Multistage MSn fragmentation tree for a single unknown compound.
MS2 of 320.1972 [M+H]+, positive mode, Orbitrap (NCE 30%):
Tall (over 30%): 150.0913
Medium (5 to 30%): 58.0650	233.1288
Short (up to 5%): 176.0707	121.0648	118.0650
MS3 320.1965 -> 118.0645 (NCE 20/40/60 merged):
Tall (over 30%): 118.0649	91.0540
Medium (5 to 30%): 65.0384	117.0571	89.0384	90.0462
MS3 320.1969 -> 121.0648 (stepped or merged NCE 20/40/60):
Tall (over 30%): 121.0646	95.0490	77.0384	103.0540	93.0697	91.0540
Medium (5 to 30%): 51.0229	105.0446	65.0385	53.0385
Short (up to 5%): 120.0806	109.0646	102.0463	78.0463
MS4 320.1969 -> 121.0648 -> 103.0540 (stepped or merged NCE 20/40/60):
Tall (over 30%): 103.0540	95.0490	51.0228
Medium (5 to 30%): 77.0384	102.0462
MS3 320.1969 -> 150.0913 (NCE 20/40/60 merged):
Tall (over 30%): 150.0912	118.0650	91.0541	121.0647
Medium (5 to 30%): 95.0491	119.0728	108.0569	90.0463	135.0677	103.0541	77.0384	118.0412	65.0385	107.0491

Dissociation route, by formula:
C17H26N3O3+ -(C9H18N2O3)-> C8H8N+
C17H26N3O3+ -(C9H17N3O2)-> C8H9O+ -(H2O)-> C8H7+
C17H26N3O3+ -(C8H14N2O2)-> C9H12NO+
Formula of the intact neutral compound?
C17H25N3O3
Structure, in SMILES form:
COc1ccccc1C(CNC(=O)NC1CC1)N1CCOCC1
